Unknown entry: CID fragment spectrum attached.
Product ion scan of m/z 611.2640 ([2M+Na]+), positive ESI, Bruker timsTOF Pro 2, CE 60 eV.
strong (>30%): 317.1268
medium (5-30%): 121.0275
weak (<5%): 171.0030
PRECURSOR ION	C36H36N4NaO4+
FRAGMENTS	317.1268 C18H18N2NaO2+, 121.0275 C7H5O2+
FORMULA	C18H18N2O2
RDBE	11
NAME	N-cyclopropyl-N-[(pyridin-2-yl)methyl]-2,3-dihydro-1-benzofuran-5-carboxamide
SMILES	O=C(c1ccc2c(c1)CCO2)N(Cc1ccccn1)C1CC1
